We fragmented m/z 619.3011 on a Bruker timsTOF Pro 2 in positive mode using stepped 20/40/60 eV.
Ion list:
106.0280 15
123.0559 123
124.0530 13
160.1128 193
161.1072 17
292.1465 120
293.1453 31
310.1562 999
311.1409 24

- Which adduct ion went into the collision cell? [2M+H]+
- Anyone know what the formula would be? C18H19N3O2
- Output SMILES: Cc1ccc(N2CCCC(NC(=O)c3ccncc3)C2=O)cc1
